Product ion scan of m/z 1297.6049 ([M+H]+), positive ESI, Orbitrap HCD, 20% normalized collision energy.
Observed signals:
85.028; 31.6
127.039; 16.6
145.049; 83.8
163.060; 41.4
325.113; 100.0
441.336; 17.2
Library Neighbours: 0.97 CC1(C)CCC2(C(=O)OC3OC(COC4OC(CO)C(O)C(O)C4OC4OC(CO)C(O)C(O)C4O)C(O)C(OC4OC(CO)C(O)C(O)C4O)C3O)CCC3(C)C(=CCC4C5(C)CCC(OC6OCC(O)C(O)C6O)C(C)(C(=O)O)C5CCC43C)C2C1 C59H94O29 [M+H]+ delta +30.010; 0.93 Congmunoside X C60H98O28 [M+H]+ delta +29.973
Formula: C60H96O30
Fragments: 325.113 C12H21O10+, 163.060 C6H11O5+, 145.049 C6H9O4+
Class: Prenol lipids / Terpene glycosides
Np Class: Terpenoids; Triterpenoids; Oleanane triterpenoids
Groups: ester, alcohol, glycoside
Smiles: CC1(C)CCC2(C(=O)OC3OC(COC4OC(CO)C(O)C(O)C4OC4OC(CO)C(O)C(O)C4O)C(O)C(OC4OC(CO)C(O)C(O)C4O)C3O)CCC3(C)C(=CCC4C5(C)CCC(O)C(C)(C(=O)OC6OC(CO)C(O)C(O)C6O)C5CCC43C)C2C1
